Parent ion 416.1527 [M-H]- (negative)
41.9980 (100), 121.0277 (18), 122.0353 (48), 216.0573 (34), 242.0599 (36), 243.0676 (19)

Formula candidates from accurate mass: C23H20FN5O2 (-0.3 ppm), C23H28FNOS2 (+0.8 ppm), C12H25F2N7O5S (-1.5 ppm), C15H32NO8PS (+3.2 ppm), C18H28F5NS2 (+3.9 ppm); 68 CHNOPSFCl formulas within 5 ppm. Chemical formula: C23H20FN5O2. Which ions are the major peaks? 41.9980 CNO-. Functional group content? amide, benzene ring, imidazole, aryl fluoride. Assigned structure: Cc1nc(-c2noc(-c3ccc(F)cc3)n2)cn1CC(=O)Nc1ccc2c(c1)CCC2. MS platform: Orbitrap ID-X. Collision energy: NCE 60.
